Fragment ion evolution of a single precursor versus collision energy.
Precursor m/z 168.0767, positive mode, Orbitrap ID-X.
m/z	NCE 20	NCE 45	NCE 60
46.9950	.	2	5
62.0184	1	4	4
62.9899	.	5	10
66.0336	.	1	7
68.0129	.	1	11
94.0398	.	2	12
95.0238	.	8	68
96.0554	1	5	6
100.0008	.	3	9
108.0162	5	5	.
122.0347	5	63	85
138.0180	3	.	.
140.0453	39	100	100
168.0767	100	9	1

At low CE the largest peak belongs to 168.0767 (C7H10N3O2+); by high CE, 140.0453 (C5H6N3O2+) is largest.
adduct: [M+H]+
fragments: 140.0453 C5H6N3O2+; 122.0347 C5H4N3O+; 95.0238 C4H3N2O+; 94.0398 C4H4N3+
formula: C7H9N3O2
smiles: O=C(O)c1cnn2c1NCCC2
